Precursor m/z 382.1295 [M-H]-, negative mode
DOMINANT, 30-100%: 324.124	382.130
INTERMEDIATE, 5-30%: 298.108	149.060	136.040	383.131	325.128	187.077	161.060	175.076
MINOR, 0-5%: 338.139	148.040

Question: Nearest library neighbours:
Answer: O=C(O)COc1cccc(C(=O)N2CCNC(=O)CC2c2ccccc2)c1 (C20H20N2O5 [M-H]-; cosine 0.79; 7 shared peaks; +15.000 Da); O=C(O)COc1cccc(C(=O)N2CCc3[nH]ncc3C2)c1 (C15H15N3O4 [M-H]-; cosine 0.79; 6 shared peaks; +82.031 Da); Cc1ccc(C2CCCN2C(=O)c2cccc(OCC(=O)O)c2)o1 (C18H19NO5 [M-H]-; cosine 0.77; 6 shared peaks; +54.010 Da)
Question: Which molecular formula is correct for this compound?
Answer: C21H21NO6
Question: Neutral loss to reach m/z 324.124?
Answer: C2H2O2
Question: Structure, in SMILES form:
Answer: O=C(O)COc1cccc(C(=O)N2CCCC2c2cccc3c2OCCO3)c1
Question: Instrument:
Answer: Bruker timsTOF Pro 2
Question: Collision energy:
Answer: stepped 20/40/60 eV
Question: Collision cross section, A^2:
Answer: 197.8
